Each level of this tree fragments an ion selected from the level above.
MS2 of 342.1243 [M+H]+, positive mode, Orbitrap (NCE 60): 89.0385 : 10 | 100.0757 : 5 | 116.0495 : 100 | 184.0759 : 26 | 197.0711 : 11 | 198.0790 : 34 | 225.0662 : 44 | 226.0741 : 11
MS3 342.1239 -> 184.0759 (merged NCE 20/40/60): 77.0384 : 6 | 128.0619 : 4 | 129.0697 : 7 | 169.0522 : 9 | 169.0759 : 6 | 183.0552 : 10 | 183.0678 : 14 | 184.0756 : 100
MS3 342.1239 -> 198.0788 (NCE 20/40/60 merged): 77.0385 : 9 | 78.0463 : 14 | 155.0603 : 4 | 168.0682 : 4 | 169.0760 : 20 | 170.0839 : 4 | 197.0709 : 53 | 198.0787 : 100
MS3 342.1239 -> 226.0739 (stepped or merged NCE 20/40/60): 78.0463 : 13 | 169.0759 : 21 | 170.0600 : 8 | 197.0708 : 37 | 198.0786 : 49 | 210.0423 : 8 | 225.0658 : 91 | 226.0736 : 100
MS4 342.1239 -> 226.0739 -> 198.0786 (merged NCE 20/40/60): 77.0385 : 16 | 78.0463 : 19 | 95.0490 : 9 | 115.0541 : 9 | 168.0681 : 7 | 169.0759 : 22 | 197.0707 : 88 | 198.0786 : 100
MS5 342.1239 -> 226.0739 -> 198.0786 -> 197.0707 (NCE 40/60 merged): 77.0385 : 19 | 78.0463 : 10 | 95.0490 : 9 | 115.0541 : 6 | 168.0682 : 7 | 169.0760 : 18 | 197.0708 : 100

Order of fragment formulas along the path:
C21H16N3O2+ -(C9H6N2O)-> C12H10NO+
C21H16N3O2+ -(C9H6NO)-> C12H10N2O+
C21H16N3O2+ -(C8H6N)-> C13H10N2O2+ -(CO)-> C12H10N2O+ -(H)-> C12H9N2O+
Q: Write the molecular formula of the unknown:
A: C21H15N3O2
Q: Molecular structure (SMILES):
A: Cc1ccc2c(c1)N(Cc1ccc(C#N)cc1)C(=O)c1cccnc1O2
